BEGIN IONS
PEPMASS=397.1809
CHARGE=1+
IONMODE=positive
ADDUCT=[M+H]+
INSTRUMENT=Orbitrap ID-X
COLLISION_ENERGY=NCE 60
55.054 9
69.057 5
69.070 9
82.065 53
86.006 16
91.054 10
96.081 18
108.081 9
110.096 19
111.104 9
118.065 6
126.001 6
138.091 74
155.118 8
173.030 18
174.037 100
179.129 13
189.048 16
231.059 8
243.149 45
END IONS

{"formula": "C20H24N6OS", "smiles": "O=C(CN1CCC(Cn2ccnn2)CC1)NC(c1ccccc1)c1nccs1"}
